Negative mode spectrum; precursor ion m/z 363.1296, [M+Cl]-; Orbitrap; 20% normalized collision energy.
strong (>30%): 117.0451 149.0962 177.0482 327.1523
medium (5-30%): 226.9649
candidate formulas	C17H26FO3P (-0.5 ppm), C13H27Cl2FN4 (+1.6 ppm), C11H20N8O4 (-1.7 ppm), C14H24F4N2S (+1.7 ppm), C19H24N2OS (-2.2 ppm); 22 CHNOPSFCl formulas within 5 ppm
formula	C19H24N2OS
fragments	327.1523 C19H23N2OS-
rdbe	9
smiles	CC(C)(C)c1ccc(OCCNC(=S)Nc2ccccc2)cc1
name	1-[2-(4-tert-butylphenoxy)ethyl]-3-phenylthiourea
